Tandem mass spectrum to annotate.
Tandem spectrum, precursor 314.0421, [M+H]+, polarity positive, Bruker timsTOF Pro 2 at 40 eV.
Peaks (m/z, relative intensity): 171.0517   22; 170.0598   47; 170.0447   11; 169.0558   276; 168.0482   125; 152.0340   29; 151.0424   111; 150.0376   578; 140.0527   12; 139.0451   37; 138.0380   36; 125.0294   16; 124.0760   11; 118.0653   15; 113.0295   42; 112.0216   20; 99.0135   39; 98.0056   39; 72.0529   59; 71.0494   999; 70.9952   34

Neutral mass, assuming [M+H]+: 314.0421 - 1.0073 = 313.0348 Da.
formula_candidates=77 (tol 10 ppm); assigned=C14H13ClFNO2S; error=+2.8 ppm; rdbe=8
Taking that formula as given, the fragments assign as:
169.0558 C8H11NOS+, loss of C6H3ClFO
168.0482 C8H10NOS+, loss of C6H4ClFO
150.0376 C8H8NS+, loss of C6H6ClFO2
113.0295 C5H7NS+, loss of C9H7ClFO2
99.0135 C4H5NS+, loss of C10H9ClFO2
98.0056 C4H4NS+, loss of C10H10ClFO2
71.0494 C4H7O+, loss of C10H7ClFNOS
In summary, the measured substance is Clc1ccc(F)cc1OCc1csc(C2CCCO2)n1, of composition C14H13ClFNO2S.
